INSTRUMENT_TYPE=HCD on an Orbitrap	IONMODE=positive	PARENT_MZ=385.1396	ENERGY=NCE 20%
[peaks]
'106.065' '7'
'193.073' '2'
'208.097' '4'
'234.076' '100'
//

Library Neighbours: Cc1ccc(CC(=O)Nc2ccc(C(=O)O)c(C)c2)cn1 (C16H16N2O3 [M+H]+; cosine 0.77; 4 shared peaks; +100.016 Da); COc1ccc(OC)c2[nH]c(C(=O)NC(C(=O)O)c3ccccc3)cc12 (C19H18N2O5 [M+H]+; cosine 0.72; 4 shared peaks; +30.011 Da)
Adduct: [M+H]+
Formula: C20H20N2O6
Precursor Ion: C20H21N2O6+
Fragments: 234.076 C12H12NO4+; 208.097 C11H14NO3+; 106.065 C7H8N+
Groups: carboxylic acid, amide, methoxy, benzene ring, indole
Smiles: COc1cc2cc(C(=O)NC(C(=O)O)c3ccccc3)[nH]c2c(OC)c1OC
